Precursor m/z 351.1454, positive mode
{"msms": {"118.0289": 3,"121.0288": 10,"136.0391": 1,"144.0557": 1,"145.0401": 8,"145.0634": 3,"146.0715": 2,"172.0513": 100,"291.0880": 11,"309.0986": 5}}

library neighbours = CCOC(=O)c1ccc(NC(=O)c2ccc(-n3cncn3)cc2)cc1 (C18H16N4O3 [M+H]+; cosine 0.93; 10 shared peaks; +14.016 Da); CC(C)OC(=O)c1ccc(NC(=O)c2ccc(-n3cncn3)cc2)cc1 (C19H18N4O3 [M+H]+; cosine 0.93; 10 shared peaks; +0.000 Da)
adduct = [M+H]+
candidate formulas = C19H18N4O3 (+0.7 ppm), C14H21F3N4OS (-2.0 ppm), C18H22O7 (+4.5 ppm), C19H21ClF2N2 (+5.7 ppm); 76 CHNOPSFCl formulas within 10 ppm
formula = C19H18N4O3
fragments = 309.0986 C16H13N4O3+, 291.0880 C16H11N4O2+, 172.0513 C9H6N3O+, 121.0288 C7H5O2+
groups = ester; amide; benzene ring
smiles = c1(C(=O)OCCC)ccc(NC(=O)c2ccc(-n3cncn3)cc2)cc1
instrument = Bruker timsTOF Pro 2
collision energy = 40 eV
ccs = 206.8
